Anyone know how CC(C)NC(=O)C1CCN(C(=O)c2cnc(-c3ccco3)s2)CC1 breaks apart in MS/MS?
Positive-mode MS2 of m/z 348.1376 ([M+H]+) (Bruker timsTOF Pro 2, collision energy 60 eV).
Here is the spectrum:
strong (>30%): 150.001 [C7H4NOS+]
medium (5-30%): 110.990 112.076 [C6H10NO+] 122.006 [C6H4NS+] 177.996 [C8H4NO2S+]
weak (<5%): 106.029 [C6H4NO+] 122.990 124.022 [C6H6NS+]
